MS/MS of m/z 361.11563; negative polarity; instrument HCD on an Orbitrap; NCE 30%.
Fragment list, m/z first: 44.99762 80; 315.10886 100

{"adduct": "[M+HCOO]-", "neutral_mass": "316.1172", "candidate_formulas": "C15H16N4O4 (+0.9 ppm), C13H24ClF2O2P (+1.2 ppm), C13H18F2N4OS (+1.5 ppm), C8H22ClN6O3P (-1.7 ppm); 25 CHNOPSFCl formulas within 5 ppm", "formula": "C15H16N4O4", "neutral_losses": "CH2O2 (formic acid from the adduct) to 315.10886", "smiles": "COc1nc(CNC(=O)c2ccc(C(C)=O)cc2)nc(OC)n1"}
